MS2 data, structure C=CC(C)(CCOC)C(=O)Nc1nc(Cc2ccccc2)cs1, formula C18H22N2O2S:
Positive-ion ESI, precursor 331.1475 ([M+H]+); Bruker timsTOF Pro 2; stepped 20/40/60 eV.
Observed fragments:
331.148:94[C18H23N2O2S+] 299.122:77[C17H19N2OS+] 217.043:67[C11H9N2OS+] 141.091:20[C8H13O2+] 138.996:46[C5H3N2OS+] 113.096:100[C7H13O+] 113.017:9[C4H5N2S+] 95.086:62[C7H11+] 81.070:70[C6H9+] 79.054:33[C6H7+] 69.070:14[C5H9+] 67.054:9[C5H7+]
CCS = 177.8
